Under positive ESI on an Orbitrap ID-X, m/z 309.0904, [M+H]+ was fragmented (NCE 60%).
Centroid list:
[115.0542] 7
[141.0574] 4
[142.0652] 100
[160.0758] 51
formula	C14H16N2O4S
smiles	CC(C(=O)O)N(C)S(=O)(=O)Cc1cccc2cccnc12
